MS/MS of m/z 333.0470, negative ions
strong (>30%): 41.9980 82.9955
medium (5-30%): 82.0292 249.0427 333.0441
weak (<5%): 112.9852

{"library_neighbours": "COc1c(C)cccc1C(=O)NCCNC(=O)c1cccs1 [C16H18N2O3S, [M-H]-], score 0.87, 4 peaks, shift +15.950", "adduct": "[M-H]-", "neutral_mass": "334.0543", "formula": "C16H15ClN2O2S", "smiles": "O=C(NCC1CC(=O)N(c2ccc(Cl)cc2)C1)c1cccs1", "instrument": "Orbitrap ID-X", "collision_energy": "NCE 30%"}
